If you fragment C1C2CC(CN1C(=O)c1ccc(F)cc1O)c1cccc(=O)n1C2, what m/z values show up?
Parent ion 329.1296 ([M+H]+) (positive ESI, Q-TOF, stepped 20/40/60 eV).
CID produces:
{191.118, 1000} [C11H15N2O+]
{329.130, 486} [C18H18FN2O3+]
{148.076, 363} [C9H10NO+]
{139.019, 250} [C7H4FO2+]
{83.029, 35} [C5H4F+]
{111.024, 31} [C6H4FO+]
{133.052, 20} [C8H7NO+]
Collision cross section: 167.0
